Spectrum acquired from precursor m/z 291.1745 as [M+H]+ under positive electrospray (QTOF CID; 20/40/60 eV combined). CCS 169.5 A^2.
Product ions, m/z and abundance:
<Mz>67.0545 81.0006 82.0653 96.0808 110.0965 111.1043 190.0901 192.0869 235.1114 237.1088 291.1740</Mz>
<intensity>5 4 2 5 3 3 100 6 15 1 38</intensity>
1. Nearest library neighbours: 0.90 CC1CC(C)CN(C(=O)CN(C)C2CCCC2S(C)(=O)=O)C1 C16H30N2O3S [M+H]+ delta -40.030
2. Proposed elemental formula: C13H26N2O3S
3. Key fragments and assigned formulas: 235.1114 C9H19N2O3S+; 190.0901 C8H16NO2S+; 96.0808 C6H10N+; 81.0006 CH5O2S+; 67.0545 C5H7+
4. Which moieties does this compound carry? amide; sulfone; tertiary amine
5. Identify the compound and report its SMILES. C(C(=O)NC(C)(C)C)N(C)C1CCCC1S(C)(=O)=O
